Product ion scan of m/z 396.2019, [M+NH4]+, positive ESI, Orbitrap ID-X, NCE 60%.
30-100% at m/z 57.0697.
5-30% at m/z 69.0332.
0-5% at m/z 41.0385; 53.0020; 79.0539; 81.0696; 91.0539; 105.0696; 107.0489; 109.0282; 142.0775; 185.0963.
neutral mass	378.1679
candidate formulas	C20H26O7 (+0.6 ppm), C16H23ClN8O (-0.7 ppm), C19H24F2N4S (-2.4 ppm), C14H27F4N2O3P (-3.9 ppm), C12H29F2N4O3PS (+3.9 ppm); 46 CHNOPSFCl formulas within 5 ppm
formula	C20H26O7
fragments	69.0332 C4H5O+; 57.0697 C4H9+
diagnostic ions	57.0697 = butyl cation
class	Prenol lipids / Terpene lactones
np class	Terpenoids / Sesquiterpenoids
smiles	C=C1C(=O)OC2C1CC(=O)C(C)C(O)(C(=O)C=CC)C2OC(=O)C(C)CC
